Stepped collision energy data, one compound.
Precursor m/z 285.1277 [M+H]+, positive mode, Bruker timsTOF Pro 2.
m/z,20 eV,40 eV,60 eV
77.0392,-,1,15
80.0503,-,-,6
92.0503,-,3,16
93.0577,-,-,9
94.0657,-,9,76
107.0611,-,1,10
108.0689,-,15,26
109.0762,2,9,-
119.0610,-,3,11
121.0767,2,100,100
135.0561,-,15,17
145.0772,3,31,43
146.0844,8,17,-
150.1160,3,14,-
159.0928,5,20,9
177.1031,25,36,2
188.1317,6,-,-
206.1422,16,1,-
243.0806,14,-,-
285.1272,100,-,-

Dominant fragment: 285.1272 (C13H21N2O3S+) at low energy, 121.0767 (C7H9N2+) at high energy.
{"formula": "C13H20N2O3S", "smiles": "CCCNc1ccccc1NC(=O)C(C)S(C)(=O)=O"}
